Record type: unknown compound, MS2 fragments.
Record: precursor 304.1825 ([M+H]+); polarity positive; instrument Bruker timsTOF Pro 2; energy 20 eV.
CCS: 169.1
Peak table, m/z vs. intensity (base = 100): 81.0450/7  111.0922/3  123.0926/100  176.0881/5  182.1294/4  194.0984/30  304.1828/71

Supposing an [M+H]+ ion, M works out to 304.1825 - 1.0073 = 303.1752 Da.
Candidates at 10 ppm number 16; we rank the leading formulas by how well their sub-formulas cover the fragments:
C17H22FN3O +1.8 ppm, 100%
C10H19F2N9 +6.8 ppm, 100%
C12H25N5O2S +7.7 ppm, 100%
C20H21N3 +5.5 ppm, 94%
C9H21N9O3 -5.0 ppm, 76%
No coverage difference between C17H22FN3O and C10H19F2N9 was observed; formula = C17H22FN3O (+1.8 ppm, RDBE 8).
Main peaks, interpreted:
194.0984 C11H13FNO+, loss of C6H10N2
182.1294 C9H16N3O+, loss of C8H7F
176.0881 C11H11FN+, loss of C6H12N2O
111.0922 C6H11N2+, loss of C11H12FNO
81.0450 C4H5N2+, loss of C13H18FNO
Annotation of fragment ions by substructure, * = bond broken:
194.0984 *CN1CC(O)CC1c1ccc(F)cc1
182.1294 *C(O)CN(*)Cc1nccn1C(C)C
176.0881 *CN1CC(*)CC1c1ccc(F)cc1
111.0922 *c1nccn1C(C)C
The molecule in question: 5-(4-fluorophenyl)-1-{[1-(propan-2-yl)-1H-imidazol-2-yl]methyl}pyrrolidin-3-ol (C17H22FN3O), SMILES CC(C)n1ccnc1CN1CC(O)CC1c1ccc(F)cc1.
